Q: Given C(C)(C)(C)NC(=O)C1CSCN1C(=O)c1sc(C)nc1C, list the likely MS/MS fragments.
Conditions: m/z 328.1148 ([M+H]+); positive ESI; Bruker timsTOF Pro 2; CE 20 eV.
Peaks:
MZ | RelativeIntensity % | ion
88.022 | 2 | C3H6NS+
140.017 | 100 | C6H6NOS+
227.031 | 16 | C9H11N2OS2+
255.026 | 33 | C10H11N2O2S2+
328.116 | 32 | C14H22N3O2S2+
Ion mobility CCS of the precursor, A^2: 177.8
